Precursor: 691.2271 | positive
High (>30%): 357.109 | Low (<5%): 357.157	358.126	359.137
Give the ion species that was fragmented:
[2M+Na]+
Determine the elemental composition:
C16H19ClN4O2
Instrument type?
Bruker timsTOF Pro 2
Which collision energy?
60 eV
CCS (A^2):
262.7
